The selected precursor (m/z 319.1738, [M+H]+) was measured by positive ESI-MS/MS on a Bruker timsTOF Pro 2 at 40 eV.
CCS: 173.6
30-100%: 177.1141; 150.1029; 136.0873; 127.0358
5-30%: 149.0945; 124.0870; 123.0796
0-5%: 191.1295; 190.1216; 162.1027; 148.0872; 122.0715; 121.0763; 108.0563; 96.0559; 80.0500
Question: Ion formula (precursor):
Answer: C17H21F2N4+
Question: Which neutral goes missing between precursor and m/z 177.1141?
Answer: C8H8F2
Question: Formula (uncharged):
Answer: C17H20F2N4
Question: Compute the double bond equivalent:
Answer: 9
Question: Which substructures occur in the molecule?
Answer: tertiary amine; aniline nitrogen; benzene ring; piperazine; pyrazole; aryl fluoride
Question: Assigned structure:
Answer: Fc1ccc(CN2CCN(c3cc(C4CC4)n[nH]3)CC2)cc1F
Question: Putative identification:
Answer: 1-(3-cyclopropyl-1H-pyrazol-5-yl)-4-[(3,4-difluorophenyl)methyl]piperazine
